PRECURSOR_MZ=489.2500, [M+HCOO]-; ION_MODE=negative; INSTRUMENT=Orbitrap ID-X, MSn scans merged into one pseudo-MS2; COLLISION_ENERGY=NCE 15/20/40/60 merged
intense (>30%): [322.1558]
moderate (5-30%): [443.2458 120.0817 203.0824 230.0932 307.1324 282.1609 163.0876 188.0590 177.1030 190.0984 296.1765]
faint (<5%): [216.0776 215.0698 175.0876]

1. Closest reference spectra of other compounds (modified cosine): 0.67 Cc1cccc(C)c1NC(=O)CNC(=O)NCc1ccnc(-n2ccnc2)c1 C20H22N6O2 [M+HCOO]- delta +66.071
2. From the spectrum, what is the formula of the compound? C27H32N4O2
3. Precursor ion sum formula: C28H33N4O4-
4. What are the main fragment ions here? 443.2458 C27H31N4O2-; 322.1558 C19H20N3O2-; 282.1609 C17H20N3O-; 230.0932 C12H12N3O2-; 203.0824 C11H11N2O2-; 188.0590 C10H8N2O2-; 163.0876 C9H11N2O-; 120.0817 C8H10N-
5. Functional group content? amide; tertiary amine; benzene ring; pyrimidine
6. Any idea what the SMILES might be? Cc1ccc(NC(=O)Cn2c(C(C)C)nc3c(c2=O)CN(Cc2ccccc2)CC3)cc1C
